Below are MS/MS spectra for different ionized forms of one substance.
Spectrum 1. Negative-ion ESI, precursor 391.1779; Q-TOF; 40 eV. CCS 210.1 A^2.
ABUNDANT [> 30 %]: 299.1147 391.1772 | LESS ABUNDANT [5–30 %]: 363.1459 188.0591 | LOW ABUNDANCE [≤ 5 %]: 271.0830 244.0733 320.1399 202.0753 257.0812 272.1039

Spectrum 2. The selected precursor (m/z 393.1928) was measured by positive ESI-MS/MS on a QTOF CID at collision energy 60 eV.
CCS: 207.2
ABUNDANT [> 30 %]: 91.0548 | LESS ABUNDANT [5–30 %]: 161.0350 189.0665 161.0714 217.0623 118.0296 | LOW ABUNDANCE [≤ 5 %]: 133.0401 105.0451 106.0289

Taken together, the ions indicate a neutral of 392.1852 from 391.1779 as [M-H]-, 392.1855 from 393.1928 as [M+H]+.
FORMULA	C22H24N4O3
FRAGMENTS	from the [M+H]+ precursor, 217.0623 C11H9N2O3+, 189.0665 C10H9N2O2+, 161.0714 C9H9N2O+, 161.0350 C8H5N2O2+, 91.0548 C7H7+
SMILES	C(c1ccccc1)N1CCN(C(=O)c2ccc3c(=O)n(CC)c(=O)[nH]c3c2)CC1
NAME	7-(4-benzylpiperazine-1-carbonyl)-3-ethyl-1,2,3,4-tetrahydroquinazoline-2,4-dione
